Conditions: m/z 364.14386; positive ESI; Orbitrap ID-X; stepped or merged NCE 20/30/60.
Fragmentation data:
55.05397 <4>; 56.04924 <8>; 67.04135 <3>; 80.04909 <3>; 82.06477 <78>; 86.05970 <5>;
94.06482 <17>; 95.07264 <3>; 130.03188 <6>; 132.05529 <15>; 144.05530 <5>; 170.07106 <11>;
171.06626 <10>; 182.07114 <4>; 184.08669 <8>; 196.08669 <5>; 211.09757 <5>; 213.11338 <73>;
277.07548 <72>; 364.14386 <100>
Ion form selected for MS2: [M+H]+
Determine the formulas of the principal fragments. 277.07548 C12H13N4O2S+, 213.11338 C12H13N4+, 184.08669 C11H10N3+, 170.07106 C10H8N3+, 132.05529 C7H6N3+, 94.06482 C6H8N+, 82.06477 C5H8N+, 56.04924 C3H6N+
What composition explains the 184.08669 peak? C11H10N3+
Formula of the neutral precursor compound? C16H21N5O3S
rdbe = 9
Top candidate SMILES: N#Cc1ccc(N2CC3CCN(S(=O)(=O)N4CCOCC4)C3C2)nc1
